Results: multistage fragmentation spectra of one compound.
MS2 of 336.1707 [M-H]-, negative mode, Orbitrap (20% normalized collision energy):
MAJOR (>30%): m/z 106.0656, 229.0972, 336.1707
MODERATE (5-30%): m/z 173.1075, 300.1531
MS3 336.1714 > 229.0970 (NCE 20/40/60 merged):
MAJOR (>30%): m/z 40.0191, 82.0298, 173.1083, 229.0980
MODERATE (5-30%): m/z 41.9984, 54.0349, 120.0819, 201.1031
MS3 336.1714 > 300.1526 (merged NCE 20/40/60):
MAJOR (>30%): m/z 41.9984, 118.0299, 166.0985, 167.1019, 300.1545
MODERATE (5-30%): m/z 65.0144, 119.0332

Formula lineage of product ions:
C20H22N3O2- -(C7H9N)-> C13H13N2O2-
C20H22N3O2- -(H4O2)-> C20H18N3-
Neutral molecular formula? C20H23N3O2. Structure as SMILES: Cc1ccc(N2CCC(NC(=O)Nc3ccccc3C)C2=O)cc1C. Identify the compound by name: 3-[1-(3,4-DIMETHYLPHENYL)-2-OXOPYRROLIDIN-3-YL]-1-(2-METHYLPHENYL)UREA.
